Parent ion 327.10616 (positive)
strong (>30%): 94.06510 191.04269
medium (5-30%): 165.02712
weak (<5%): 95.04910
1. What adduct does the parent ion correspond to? [M+H]+
2. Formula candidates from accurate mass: C14H13F3N4O2 (-0.5 ppm), C16H17ClF2N2O (-2.6 ppm), C11H20ClFN4O2S (+2.9 ppm), C10H23N4O2PS2 (-3.4 ppm); 35 CHNOPSFCl formulas within 5 ppm
3. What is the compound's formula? C14H13F3N4O2
4. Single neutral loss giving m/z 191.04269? C7H8N2O
5. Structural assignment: O=C(NCCn1nc(C(F)(F)F)ccc1=O)Nc1ccccc1
6. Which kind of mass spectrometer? Orbitrap ID-X
7. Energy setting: NCE 60
